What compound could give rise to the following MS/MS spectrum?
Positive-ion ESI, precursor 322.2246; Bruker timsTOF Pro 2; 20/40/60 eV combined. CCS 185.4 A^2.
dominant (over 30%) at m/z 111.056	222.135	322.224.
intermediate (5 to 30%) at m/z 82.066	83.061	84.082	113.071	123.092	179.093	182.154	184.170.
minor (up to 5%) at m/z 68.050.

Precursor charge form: [M+H]+
Write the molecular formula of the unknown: C16H27N5O2
Predicted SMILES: NCCn1cc(C(=O)N2CCC(OCC3CCCC3)CC2)nn1
